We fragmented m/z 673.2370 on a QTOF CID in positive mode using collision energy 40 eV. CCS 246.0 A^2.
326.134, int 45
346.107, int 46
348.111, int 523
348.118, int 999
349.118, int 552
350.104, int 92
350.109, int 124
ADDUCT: [2M+Na]+
FORMULA: C18H19N3OS
